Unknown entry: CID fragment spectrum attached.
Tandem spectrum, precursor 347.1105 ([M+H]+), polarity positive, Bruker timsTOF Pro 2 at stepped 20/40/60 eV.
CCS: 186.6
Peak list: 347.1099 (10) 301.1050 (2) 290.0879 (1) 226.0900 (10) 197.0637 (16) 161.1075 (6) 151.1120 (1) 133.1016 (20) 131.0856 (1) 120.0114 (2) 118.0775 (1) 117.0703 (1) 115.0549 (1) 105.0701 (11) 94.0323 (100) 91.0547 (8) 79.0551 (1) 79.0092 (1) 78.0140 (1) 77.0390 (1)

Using [M+H]+, the arithmetic 347.1105 - 1.0073 gives 346.1032 Da for M.
Accurate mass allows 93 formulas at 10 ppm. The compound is C14H22N2O4S2 (+3.2 ppm, 5 rings plus double bonds).
Sub-formulas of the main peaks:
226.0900 C11H16NO2S+, loss of C3H7NO2S
197.0637 C10H13O2S+, loss of C4H10N2O2S
133.1016 C10H13+, loss of C4H10N2O4S2
94.0323 C2H8NOS+, loss of C12H15NO3S
Likely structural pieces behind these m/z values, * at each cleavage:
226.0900 *CNS(=O)(=O)c1ccc(C(C)(C)C)cc1
197.0637 *S(=O)(=O)c1ccc(C(C)(C)C)cc1
133.1016 *c1ccc(C(C)(C)C)cc1
94.0323 *N=S(C)(C)=O
Formula C14H22N2O4S2 - structure CC(C)(C)c1ccc(S(=O)(=O)NCC(=O)N=S(C)(C)=O)cc1.
